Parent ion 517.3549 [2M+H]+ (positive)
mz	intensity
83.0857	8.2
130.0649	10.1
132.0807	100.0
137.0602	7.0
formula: C16H22N2O
precursor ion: C32H45N4O2+
smiles: CC(CC1CC1)NC(=O)C1Cc2ccccc2CN1
instrument: Bruker timsTOF Pro 2
collision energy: 60 eV
ccs: 230.6
